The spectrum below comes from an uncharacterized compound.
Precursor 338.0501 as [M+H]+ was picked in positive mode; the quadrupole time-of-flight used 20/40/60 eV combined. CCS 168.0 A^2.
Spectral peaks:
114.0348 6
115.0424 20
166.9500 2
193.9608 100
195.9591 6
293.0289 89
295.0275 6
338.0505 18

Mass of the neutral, [M+H]+ basis: 338.0501 - 1.0073 = 337.0428 Da
Elemental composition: C14H16BrN3O2, +0.7 ppm, RDBE 8.
Which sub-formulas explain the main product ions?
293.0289 C13H14BrN2O+, loss of formamide (or NH3 + CO) (CH3NO)
193.9608 C8H5BrN+, loss of C6H12N2O2
115.0424 C8H5N+, loss of C6H12BrN2O2
114.0348 C8H4N+, loss of C6H13BrN2O2
Product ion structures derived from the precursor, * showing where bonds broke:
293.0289 *C1C(C)OCCN1Cc1ccc(C#N)cc1Br
193.9608 *Cc1ccc(C#N)cc1Br
115.0424 *Cc1ccc(C#N)cc1*
114.0348 *Cc1ccc(C#N)cc1*
On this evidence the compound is (2R,3S)-4-[(2-bromo-4-cyanophenyl)methyl]-2-methylmorpholine-3-carboxamide (C14H16BrN3O2), SMILES CC1OCCN(Cc2ccc(C#N)cc2Br)C1C(N)=O.
